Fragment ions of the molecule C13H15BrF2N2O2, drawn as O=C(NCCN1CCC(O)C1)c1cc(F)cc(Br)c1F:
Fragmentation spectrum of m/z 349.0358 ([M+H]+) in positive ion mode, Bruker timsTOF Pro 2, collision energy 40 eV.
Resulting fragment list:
m/e = 70.0656; 88.0760; 114.0921; 218.9259; 261.9677
intensity = 5; 7; 5; 100; 96
assignment = C4H8N+; C4H10NO+; C6H12NO+; C7H2BrF2O+; C9H7BrF2NO+
Collision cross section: 170.4
